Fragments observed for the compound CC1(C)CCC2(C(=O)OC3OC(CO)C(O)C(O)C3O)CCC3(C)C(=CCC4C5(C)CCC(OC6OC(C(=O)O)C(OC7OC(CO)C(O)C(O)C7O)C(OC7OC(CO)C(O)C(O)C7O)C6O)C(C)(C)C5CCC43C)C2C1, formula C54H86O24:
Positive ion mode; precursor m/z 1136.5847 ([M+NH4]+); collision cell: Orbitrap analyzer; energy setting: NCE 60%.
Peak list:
big peaks	81.0695, 85.0281, 95.0124, 95.0852, 97.0282, 107.0853, 141.0179, 189.1646
mid-size peaks	67.0540, 93.0697, 105.0698, 119.0853, 121.1009, 133.1009, 201.1634
